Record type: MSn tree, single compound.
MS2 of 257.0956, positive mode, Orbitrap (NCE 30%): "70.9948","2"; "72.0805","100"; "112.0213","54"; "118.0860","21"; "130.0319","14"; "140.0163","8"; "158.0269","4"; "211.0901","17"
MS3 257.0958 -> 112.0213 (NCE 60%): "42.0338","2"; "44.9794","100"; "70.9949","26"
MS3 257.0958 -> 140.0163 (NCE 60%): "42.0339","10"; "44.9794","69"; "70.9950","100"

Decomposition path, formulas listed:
C11H17N2O3S+ -(C6H11NO3)-> C5H6NS+
C11H17N2O3S+ -(C5H11NO2)-> C6H6NOS+
Adduct	[M+H]+
Formula	C11H16N2O3S
Smiles	CCC(C(=O)O)N(C)C(=O)Cc1csc(C)n1
